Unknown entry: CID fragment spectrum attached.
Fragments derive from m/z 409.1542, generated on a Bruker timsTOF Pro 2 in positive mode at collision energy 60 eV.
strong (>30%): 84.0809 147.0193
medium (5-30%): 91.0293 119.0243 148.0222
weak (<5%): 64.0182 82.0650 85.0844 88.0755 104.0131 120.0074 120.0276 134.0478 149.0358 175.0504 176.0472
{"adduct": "[M+H]+", "formula": "C18H24N4O5S", "name": "4-[(1-{3-ethyl-[1,2]oxazolo[5,4-b]pyridine-5-carbonyl}piperidin-3-yl)sulfonyl]morpholine", "smiles": "CCc1noc2ncc(C(=O)N3CCCC(S(=O)(=O)N4CCOCC4)C3)cc12"}
